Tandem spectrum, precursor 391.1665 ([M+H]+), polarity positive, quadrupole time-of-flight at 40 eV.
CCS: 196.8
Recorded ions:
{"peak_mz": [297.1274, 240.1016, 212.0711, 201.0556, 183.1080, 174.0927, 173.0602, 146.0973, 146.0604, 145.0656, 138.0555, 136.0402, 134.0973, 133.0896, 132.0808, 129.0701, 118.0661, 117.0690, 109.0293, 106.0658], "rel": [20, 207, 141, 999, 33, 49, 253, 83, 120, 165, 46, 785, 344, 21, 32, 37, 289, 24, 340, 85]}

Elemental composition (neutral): C23H22N2O4. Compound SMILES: O=C(NCC(=O)N1CCCc2ccccc21)c1occc1COc1ccccc1. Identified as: N-[2-oxo-2-(1,2,3,4-tetrahydroquinolin-1-yl)ethyl]-3-(phenoxymethyl)furan-2-carboxamide.
